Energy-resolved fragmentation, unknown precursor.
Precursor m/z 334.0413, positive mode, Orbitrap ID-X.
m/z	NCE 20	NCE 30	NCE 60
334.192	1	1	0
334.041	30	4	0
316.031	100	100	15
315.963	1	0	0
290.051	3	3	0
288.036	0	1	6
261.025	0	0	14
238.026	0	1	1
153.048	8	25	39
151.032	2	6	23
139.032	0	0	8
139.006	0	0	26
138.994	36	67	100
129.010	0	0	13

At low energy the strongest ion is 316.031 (C15H11ClN3OS+), but at high energy 138.994 (C7H4ClO+) outgrows it.
ADDUCT: [M+H]+
FORMULA: C15H12ClN3O2S
SMILES: Cc1nc2scc(C)n2c(=O)c1NC(=O)c1ccc(Cl)cc1
